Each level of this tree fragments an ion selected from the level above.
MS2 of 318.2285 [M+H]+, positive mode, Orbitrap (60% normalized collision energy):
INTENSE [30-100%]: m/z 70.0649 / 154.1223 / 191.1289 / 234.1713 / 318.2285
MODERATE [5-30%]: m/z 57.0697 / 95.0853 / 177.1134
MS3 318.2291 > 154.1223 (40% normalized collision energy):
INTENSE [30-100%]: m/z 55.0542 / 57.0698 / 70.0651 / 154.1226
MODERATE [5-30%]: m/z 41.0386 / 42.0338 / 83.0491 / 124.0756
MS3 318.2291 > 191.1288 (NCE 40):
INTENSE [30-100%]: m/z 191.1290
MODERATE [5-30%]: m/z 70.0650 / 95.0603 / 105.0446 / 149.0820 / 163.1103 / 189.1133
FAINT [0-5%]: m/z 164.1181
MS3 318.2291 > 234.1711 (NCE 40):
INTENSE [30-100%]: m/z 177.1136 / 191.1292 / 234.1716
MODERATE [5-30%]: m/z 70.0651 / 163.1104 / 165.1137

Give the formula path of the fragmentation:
C17H28N5O+ -(C8H12N4)-> C9H16NO+
C17H28N5O+ -(C7H13NO)-> C10H15N4+
C17H28N5O+ -(C5H8O)-> C12H20N5+
Q: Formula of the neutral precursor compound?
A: C17H27N5O
Q: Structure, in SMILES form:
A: CCCCC(=O)N1CCN(c2cnnc(N3CCCC3)c2)CC1
